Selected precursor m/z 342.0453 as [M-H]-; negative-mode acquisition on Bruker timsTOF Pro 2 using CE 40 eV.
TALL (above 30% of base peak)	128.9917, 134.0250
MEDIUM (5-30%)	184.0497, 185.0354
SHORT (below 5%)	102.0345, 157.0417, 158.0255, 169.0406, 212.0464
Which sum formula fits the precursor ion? C17H10ClFN3O2-. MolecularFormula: C17H11ClFN3O2. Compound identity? 5-chloro-2-fluoro-N-[3-(pyridazin-3-yloxy)phenyl]benzamide. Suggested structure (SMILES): O=C(Nc1cccc(Oc2cccnn2)c1)c1cc(Cl)ccc1F.
